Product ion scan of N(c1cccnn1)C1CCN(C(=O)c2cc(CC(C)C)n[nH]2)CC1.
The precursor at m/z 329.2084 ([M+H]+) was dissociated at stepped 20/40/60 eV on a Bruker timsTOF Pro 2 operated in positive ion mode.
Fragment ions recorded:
84.082; 3% | 96.057; 5% | 108.033; 6% | 151.088; 100% | 179.130; 14% | 180.114; 3% | 234.161; 7% | 246.136; 5% | 311.199; 2% | 329.209; 70%
